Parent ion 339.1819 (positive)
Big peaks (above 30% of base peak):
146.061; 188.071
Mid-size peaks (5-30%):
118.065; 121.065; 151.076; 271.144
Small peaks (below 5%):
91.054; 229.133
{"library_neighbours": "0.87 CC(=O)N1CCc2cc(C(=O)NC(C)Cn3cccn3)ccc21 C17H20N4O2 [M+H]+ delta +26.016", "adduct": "[M+H]+", "formula": "C19H22N4O2", "groups": "amide; benzene ring; pyrrolidine; pyrazole", "smiles": "CC(=O)N1CCc2cc(C(=O)N3CCCC3Cn3cccn3)ccc21", "instrument": "Bruker timsTOF Pro 2", "collision_energy": "40 eV", "ccs": "186.3"}
